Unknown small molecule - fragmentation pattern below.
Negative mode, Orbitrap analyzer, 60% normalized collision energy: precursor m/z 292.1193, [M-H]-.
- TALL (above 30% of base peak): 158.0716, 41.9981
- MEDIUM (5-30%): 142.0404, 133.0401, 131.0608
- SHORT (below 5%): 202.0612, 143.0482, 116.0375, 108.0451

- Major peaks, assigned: 158.0716 C9H8N3-, 133.0401 C7H5N2O-, 41.9981 CNO-
- Identify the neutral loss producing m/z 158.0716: C7H6N2O
- Composition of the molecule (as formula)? C16H15N5O
- RDBE: 12
- Any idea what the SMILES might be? Cc1cc(NC(=O)c2cncc(-c3cnn(C)c3)c2)ccn1
